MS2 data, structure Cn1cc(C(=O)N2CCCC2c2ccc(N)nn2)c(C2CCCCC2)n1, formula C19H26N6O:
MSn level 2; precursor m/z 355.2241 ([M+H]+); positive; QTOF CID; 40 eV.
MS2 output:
# <5%
132.081 [C9H10N+] / 147.092 [C9H11N2+]
# 5-30%
95.061 [C5H7N2+] / 123.056 [C6H7N2O+] / 133.076 [C8H9N2+] / 163.124 [C10H15N2+]
# >30%
173.108 [C11H13N2+] / 191.119 [C11H15N2O+]
Ion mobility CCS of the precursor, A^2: 192.5
